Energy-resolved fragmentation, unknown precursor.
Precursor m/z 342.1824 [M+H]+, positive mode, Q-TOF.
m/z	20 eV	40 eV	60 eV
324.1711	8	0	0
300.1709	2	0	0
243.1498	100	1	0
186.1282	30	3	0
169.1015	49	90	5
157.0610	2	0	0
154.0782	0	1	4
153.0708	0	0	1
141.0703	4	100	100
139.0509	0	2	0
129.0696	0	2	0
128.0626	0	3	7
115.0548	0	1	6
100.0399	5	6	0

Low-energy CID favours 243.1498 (C15H19N2O+), whereas high-energy CID favours 141.0703 (C11H9+).
FRAGMENTS: 243.1498 C15H19N2O+; 186.1282 C13H16N+; 169.1015 C13H13+; 141.0703 C11H9+
FORMULA: C19H23N3O3
SMILES: CC(=O)NCC(=O)NCC(=O)NC(C)Cc1ccc2ccccc2c1
